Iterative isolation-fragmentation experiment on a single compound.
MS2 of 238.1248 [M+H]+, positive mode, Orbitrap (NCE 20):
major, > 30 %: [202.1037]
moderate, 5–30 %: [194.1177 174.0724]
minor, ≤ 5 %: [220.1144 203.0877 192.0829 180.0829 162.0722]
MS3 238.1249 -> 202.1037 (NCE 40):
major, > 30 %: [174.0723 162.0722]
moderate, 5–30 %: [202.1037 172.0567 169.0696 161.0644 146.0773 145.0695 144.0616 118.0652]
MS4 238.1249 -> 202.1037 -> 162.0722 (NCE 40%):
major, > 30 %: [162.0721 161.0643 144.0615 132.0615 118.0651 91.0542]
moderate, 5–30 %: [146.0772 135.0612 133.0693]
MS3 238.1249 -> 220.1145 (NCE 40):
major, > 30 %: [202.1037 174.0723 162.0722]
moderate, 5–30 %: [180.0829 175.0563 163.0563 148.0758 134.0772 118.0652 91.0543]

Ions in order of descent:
C11H17BNO4+ -(H4O2)-> C11H13BNO2+ -(C3H4)-> C8H9BNO2+
C11H17BNO4+ -(H2O)-> C11H15BNO3+
formula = C11H16BNO4
class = Benzenoids / Phenol ethers
smiles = NCC1OB(O)c2c(OCCCO)cccc21
name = Epetraborole
